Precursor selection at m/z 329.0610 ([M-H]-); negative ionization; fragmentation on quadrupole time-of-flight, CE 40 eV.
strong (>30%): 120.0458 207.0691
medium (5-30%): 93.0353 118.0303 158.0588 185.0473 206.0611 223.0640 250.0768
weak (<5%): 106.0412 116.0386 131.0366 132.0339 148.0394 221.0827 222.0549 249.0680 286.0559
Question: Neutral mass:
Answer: 330.0674
Question: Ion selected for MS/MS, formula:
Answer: C16H13N2O4S-
Question: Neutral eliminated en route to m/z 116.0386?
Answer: C9H9O4S
Question: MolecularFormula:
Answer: C16H14N2O4S
Question: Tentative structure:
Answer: CS(=O)(=O)c1ccc(-c2noc(Cc3cccc(O)c3)n2)cc1
